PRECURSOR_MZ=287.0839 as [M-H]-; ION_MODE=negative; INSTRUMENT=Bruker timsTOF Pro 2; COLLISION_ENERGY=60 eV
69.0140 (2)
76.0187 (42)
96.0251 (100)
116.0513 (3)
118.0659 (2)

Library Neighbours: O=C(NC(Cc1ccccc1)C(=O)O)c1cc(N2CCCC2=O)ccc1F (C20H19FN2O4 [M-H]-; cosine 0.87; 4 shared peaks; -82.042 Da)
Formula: C15H13FN2O3
Fragments: 96.0251 C5H3FN-; 76.0187 C5H2N-
Smiles: O=C(NC(Cc1ccccc1)C(=O)O)c1cncc(F)c1
